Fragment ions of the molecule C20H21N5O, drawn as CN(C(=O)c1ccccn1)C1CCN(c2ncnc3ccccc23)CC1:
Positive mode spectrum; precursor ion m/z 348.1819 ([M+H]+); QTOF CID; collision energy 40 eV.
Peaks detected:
peak_mz <- c(129.0455, 158.0720, 175.0875, 184.0878, 212.1189)
I <- c(5, 100, 2, 10, 20)
label <- c("C8H5N2+", "C9H8N3+", "C10H11N2O+", "C11H10N3+", "C13H14N3+")
CCS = 185.0
